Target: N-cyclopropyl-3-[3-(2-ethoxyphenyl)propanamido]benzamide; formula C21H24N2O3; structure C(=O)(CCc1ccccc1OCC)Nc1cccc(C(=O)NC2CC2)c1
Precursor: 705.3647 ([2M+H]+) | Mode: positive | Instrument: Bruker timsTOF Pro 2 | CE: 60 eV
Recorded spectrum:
tall [> 30 %]: 120.045 [C7H6NO+] / 148.076 [C9H10NO+] / 296.129 [C18H18NO3+]
medium [5–30 %]: 133.066 [C9H9O+] / 135.081 [C9H11O+] / 147.080 [C10H11O+] / 149.060 [C9H9O2+] / 177.104 [C10H13N2O+]
short [≤ 5 %]: 92.050 [C6H6N+] / 107.050 [C7H7O+] / 121.063
CCS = 263.1
